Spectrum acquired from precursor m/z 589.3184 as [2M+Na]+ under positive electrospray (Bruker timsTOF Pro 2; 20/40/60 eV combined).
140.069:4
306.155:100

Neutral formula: C12H21N5O3. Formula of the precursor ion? C24H42N10NaO6+. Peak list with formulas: 306.155 C12H21N5NaO3+, 140.069 C5H11NNaO2+. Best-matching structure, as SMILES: CCn1nc(C)c(CNC(=O)N2CCOCC2CO)n1.
